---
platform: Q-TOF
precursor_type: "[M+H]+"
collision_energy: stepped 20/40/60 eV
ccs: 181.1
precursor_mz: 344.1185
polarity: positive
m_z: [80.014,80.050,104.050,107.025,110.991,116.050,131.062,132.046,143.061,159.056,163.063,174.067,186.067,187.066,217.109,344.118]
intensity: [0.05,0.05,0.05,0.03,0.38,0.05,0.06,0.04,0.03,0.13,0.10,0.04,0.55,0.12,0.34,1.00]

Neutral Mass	343.1103
Formula	C16H17N5O2S
Fragments	217.109 C11H13N4O+; 186.067 C10H8N3O+; 163.063 C7H7N4O+; 110.991 C5H3OS+; 80.050 C5H6N+
Smiles	Cc1noc2ncnc(N3CCC(NC(=O)c4ccsc4)CC3)c12
